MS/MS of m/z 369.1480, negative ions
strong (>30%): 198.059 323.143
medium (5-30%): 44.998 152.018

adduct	[M+HCOO]-
neutral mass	324.1508
formula	C16H24N2O3S
fragments	323.143 C16H23N2O3S-, 198.059 C9H12NO2S-, 44.998 CHO2-
neutral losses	CH2O2 (formic acid from the adduct) to 323.143
smiles	CCOC(=O)c1c(NC(=O)NC2CCCCC2)sc(C)c1C
instrument	Orbitrap ID-X
collision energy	20% (normalized)
